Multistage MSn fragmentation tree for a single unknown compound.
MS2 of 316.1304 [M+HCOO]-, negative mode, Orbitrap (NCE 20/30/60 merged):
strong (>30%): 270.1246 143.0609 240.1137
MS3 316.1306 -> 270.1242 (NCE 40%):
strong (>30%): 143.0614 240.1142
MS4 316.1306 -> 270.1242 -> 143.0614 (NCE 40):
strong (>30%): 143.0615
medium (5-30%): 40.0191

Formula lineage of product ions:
C16H18N3O4- -(CH2O2)-> C15H16N3O2- -(C6H9NO2)-> C9H7N2-
Q: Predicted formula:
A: C15H17N3O2
Q: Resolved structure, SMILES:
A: CC1(CNC(=O)c2cnc(-c3ccccc3)[nH]2)COC1
Q: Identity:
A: N-[(3-methyloxetan-3-yl)methyl]-2-phenyl-1H-imidazole-4-carboxamide
